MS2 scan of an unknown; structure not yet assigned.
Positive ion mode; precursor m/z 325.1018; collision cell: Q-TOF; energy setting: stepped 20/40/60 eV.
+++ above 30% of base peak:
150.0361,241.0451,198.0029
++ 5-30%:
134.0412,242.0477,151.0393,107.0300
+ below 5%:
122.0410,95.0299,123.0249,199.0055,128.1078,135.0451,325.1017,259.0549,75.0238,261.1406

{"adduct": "[M+H]+", "formula": "C15H17FN2O3S", "smiles": "O=S(=O)(c1c[nH]c2cccc(F)c12)N1CCOCC12CCC2", "name": "5-[(4-fluoro-1H-indol-3-yl)sulfonyl]-8-oxa-5-azaspiro[3.5]nonane"}
